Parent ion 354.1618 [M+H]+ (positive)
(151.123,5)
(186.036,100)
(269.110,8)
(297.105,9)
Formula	C17H21F2N3O3
Fragments	297.105 C14H15F2N2O3+, 269.110 C13H15F2N2O2+, 186.036 C8H6F2NO2+, 151.123 C9H15N2+
Smiles	O=C(NC1CC1)C1CCCN(C(=O)c2cccnc2OCC(F)F)C1
Instrument	Orbitrap ID-X
Collision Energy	NCE 30%
